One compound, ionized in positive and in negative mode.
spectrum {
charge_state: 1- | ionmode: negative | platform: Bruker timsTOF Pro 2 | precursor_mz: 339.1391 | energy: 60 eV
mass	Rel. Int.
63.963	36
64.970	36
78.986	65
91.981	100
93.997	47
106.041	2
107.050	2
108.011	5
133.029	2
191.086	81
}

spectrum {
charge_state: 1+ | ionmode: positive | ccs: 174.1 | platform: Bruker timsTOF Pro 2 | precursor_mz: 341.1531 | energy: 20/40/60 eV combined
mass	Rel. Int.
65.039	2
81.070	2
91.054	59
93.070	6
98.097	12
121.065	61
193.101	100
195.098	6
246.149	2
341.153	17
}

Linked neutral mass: 340.1464 from 339.1391 as [M-H]-, 340.1458 from 341.1531 as [M+H]+
Question: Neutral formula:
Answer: C16H24N2O4S
Question: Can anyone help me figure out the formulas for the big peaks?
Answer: from the [M+H]+ precursor, 121.065 C8H9O+, 98.097 C6H12N+, 93.070 C7H9+, 91.054 C7H7+
Question: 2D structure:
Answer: COc1ccccc1CC(=O)N1CCCCC1CNS(C)(=O)=O
